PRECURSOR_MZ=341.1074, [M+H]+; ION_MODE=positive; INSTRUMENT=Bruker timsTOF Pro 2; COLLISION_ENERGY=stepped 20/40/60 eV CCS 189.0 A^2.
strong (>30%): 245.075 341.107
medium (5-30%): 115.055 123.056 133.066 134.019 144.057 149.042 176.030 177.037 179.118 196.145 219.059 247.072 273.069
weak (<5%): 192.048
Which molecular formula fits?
C17H16N4O2S
Molecular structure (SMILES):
CC(C(=O)Nc1nc(-c2ccc3c(c2)CCO3)cs1)n1ccnc1
